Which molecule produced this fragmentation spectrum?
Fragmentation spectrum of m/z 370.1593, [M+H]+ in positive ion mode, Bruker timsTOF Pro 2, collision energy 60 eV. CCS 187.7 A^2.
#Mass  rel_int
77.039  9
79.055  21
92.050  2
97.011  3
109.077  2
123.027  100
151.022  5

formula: C20H23N3O2S
smiles: Cc1ccc(NC(=O)C2CCCN(C(=O)c3sccc3C3CC3)C2)nc1
